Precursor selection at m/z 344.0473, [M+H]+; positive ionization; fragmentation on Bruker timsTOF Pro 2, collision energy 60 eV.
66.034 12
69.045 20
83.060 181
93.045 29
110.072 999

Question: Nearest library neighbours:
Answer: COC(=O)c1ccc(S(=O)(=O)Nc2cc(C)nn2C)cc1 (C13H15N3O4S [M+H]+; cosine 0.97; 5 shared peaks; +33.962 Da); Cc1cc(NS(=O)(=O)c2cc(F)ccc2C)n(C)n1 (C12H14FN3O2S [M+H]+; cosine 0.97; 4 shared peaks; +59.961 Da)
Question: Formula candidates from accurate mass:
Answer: C13H14ClN3O4S (+1.9 ppm), C10H12ClF6NO3 (-2.8 ppm), C12H9N9S2 (-6.4 ppm); 115 CHNOPSFCl formulas within 10 ppm
Question: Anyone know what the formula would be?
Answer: C13H14ClN3O4S
Question: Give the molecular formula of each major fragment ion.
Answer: 110.072 C5H8N3+; 83.060 C4H7N2+
Question: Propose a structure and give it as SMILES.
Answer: c1(Cl)cc(C(=O)OC)ccc1S(=O)(=O)Nc1cc(C)nn1C
